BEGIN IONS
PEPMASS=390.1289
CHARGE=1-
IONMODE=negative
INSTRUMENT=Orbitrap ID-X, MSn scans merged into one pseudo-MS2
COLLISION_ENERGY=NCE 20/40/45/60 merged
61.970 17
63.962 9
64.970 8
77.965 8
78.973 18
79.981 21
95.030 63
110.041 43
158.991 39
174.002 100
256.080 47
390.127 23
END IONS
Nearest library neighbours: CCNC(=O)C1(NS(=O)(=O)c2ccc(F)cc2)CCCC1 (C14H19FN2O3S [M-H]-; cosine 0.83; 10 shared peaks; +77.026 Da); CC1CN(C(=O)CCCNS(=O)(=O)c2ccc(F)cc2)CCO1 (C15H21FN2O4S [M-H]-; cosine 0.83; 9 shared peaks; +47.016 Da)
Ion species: [M-H]-
How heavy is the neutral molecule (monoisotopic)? 391.1366
Which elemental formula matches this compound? C19H22FN3O3S
Lost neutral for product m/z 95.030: C13H17N3O3S
Any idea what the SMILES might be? O=C(CC1CCCCN1S(=O)(=O)c1ccc(F)cc1)NCc1cccnc1
